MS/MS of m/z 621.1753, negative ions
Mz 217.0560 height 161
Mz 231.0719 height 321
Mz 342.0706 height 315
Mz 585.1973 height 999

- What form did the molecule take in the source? [M+Cl]-
- What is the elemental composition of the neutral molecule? C34H35ClN2O3S
- Which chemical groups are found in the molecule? carboxylic acid, thioether, benzene ring, pyridine, indole, aryl chloride
- SMILES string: O(Cc1ccc2ccccc2n1)c1ccc2c(c1)c(SC(C)(C)C)c(CC(C)(C)C(=O)O)n2Cc1ccc(Cl)cc1
- Which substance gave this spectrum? Quiflapon
- Which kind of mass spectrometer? Orbitrap ID-X
- Which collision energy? NCE 15/20/60 merged
